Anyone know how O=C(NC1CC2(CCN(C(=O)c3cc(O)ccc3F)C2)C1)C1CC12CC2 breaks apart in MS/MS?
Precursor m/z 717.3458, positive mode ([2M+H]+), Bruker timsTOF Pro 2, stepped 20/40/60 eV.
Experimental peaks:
Product m/z | Int. | Annotation
112.076 | 0.03 | C6H10NO+
156.046 | 0.03 | C7H7FNO2+
248.107 | 0.04 | 
359.176 | 1.00 | C20H24FN2O3+
CCS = 269.8
